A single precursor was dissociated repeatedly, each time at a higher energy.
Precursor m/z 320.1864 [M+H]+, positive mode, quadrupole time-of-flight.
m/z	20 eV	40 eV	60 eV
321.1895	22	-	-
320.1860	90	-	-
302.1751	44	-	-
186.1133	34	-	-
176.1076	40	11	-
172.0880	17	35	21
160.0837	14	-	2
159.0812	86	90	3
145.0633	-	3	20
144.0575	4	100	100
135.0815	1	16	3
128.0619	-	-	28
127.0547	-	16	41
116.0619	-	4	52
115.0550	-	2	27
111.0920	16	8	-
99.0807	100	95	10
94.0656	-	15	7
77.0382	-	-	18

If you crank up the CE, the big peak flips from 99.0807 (C6H11O+) to 144.0575 (C10H8O+).
fragments	302.1751 C18H24NO3+, 186.1133 C9H16NO3+, 176.1076 C11H14NO+, 159.0812 C11H11O+, 144.0575 C10H8O+, 135.0815 C9H11O+, 128.0619 C10H8+, 127.0547 C10H7+
formula	C18H25NO4
smiles	COc1cccc(C2CC(O)CN2C(=O)C2OC(C)CC2C)c1
